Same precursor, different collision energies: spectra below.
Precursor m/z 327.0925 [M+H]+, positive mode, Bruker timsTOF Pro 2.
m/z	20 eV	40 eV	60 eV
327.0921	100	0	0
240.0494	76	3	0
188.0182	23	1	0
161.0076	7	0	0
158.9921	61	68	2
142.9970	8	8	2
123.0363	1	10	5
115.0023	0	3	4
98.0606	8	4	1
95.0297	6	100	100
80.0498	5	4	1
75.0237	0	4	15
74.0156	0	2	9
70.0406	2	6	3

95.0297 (C6H4F+) becomes the base peak at high energy, while 327.0921 (C13H16FN4O3S+) holds that role at low energy.
- Can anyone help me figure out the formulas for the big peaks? 240.0494 C11H11FNO2S+, 188.0182 C7H7FNO2S+, 158.9921 C6H4FO2S+, 95.0297 C6H4F+
- Elemental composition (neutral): C13H15FN4O3S
- Suggested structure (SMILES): O=S(=O)(c1ccc(F)cc1)N1CCC(O)(Cn2ccnn2)C1
